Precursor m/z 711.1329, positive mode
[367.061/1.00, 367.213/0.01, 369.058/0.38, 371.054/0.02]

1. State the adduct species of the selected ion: [2M+Na]+
2. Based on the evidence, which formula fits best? C13H17ClN4O3S
3. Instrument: Bruker timsTOF Pro 2
4. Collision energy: 40 eV
5. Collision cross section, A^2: 265.0
